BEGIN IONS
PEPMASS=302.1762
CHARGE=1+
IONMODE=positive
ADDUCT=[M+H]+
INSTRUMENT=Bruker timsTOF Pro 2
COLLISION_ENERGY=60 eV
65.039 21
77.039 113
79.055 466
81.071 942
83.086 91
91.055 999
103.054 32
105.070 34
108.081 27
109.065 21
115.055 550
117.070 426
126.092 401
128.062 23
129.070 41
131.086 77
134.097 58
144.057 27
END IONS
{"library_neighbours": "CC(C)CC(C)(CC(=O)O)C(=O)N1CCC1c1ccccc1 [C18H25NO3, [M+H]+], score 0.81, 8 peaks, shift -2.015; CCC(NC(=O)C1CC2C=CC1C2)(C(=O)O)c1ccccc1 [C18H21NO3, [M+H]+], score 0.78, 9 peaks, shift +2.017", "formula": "C18H23NO3", "precursor_ion": "C18H24NO3+", "fragments": "115.055 C9H7+, 91.055 C7H7+, 81.071 C6H9+", "smiles": "C=CC(CC(=O)NC1CCC(C(=O)O)CC1)c1ccccc1", "name": "4-(3-phenylpent-4-enamido)cyclohexane-1-carboxylic acid"}
